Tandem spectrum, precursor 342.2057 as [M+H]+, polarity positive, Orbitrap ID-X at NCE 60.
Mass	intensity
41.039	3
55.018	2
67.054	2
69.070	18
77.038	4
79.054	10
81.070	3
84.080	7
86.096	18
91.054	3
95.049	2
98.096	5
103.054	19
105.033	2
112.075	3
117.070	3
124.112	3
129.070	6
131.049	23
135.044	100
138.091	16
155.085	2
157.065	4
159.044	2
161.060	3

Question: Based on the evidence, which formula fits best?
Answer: C21H27NO3
Question: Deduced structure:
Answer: C1CCCCN1C(=O)C=CCCCCC=Cc1ccc2c(c1)OCO2
Question: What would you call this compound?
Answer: Pipernonaline
